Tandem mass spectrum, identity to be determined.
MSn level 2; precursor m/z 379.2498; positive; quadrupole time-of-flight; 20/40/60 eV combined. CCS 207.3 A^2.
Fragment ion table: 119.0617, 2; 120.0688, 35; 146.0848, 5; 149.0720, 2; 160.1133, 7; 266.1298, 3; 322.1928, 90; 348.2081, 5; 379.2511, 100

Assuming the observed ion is [M+H]+, M is 379.2498 - 1.0073 = 378.2425 Da.
29 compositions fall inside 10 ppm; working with C23H30N4O (+1.5 ppm; RDBE 11).
Fragment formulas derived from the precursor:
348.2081 C22H26N3O+, loss of methylamine (CH5N)
322.1928 C20H24N3O+, loss of C3H7N
160.1133 C11H14N+, loss of C12H17N3O
146.0848 C9H10N2+, loss of C14H21N2O
120.0688 C7H8N2+, loss of C16H23N2O
Annotated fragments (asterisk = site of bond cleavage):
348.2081 *CCN(CC*)c1cc(C(=O)N2CCc3cc(C(C)(C)C)ccc32)ccn1
It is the C23H30N4O compound drawn as CN1CCN(c2cc(C(=O)N3CCc4cc(C(C)(C)C)ccc43)ccn2)CC1.
